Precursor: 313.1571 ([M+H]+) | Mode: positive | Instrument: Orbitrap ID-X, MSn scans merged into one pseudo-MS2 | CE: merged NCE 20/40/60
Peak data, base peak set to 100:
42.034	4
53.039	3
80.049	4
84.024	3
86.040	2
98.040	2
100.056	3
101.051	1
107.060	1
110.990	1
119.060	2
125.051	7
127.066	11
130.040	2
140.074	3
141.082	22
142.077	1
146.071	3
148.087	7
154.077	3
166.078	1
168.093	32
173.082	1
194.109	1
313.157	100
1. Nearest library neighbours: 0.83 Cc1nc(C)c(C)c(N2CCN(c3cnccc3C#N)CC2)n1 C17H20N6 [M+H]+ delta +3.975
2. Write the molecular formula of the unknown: C16H17FN6
3. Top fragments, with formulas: 168.093 C8H11FN3+; 148.087 C8H10N3+; 127.066 C6H8FN2+; 125.051 C6H6FN2+; 80.049 C5H6N+
4. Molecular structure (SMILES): Cc1nc(C)c(F)c(N2CCN(c3ccc(C#N)nc3)CC2)n1
5. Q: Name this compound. 5-[4-(5-fluoro-2,6-dimethylpyrimidin-4-yl)piperazin-1-yl]pyridine-2-carbonitrile
